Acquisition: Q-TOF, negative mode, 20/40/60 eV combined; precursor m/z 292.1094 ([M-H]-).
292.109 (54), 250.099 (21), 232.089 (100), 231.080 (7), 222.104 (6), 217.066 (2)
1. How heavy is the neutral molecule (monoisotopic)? 293.1164
2. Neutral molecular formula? C17H15N3O2
3. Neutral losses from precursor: C2H2O (ketene) to 250.099
4. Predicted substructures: amide, benzene ring
5. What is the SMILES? c12ccccc1nc(O)c(-c1cccc(C)c1NC(C)=O)n2
